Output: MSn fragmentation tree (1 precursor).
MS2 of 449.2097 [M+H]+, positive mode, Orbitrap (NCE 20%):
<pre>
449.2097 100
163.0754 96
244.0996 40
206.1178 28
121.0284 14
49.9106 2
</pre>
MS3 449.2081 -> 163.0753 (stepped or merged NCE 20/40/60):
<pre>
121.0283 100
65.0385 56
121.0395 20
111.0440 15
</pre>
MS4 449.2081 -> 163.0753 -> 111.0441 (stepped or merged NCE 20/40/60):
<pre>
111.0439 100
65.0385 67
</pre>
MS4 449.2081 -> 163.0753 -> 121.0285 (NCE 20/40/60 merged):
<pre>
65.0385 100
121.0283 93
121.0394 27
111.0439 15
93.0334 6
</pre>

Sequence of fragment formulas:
C24H26FN6O2+ -(C14H15FN6)-> C10H11O2+ -(C4H4)-> C6H7O2+
C24H26FN6O2+ -(C14H15FN6)-> C10H11O2+ -(C3H6)-> C7H5O2+
Deduce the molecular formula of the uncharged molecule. C24H25FN6O2
Proposed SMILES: CC(C)Oc1ccc(C(=O)NCCn2ncc3c(NCc4ccc(F)cc4)ncnc32)cc1
